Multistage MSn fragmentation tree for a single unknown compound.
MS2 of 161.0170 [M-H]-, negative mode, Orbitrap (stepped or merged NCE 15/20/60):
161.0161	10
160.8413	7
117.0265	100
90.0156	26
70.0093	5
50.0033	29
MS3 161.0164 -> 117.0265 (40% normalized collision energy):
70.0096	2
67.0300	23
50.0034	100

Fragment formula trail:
C5H3F2N2O2- -(CO2)-> C4H3F2N2-
Question: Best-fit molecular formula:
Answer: C5H4F2N2O2
Question: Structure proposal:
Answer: O=C(O)c1ccnn1C(F)F
